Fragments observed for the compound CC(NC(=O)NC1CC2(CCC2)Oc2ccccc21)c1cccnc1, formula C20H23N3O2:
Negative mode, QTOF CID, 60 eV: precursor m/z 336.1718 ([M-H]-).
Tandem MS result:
171.083 13 C12H11O-
120.047 12 C7H6NO-
118.030 100 C7H4NO-
93.035 68 C6H5O-
Ion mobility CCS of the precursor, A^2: 187.2
